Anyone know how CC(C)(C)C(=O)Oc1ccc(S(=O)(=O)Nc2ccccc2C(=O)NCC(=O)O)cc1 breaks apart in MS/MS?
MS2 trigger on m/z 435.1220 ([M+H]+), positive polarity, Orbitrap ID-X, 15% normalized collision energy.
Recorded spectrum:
[360.091, 999] [57.070, 609] [177.066, 494] [276.032, 114] [120.044, 84] [435.119, 64].
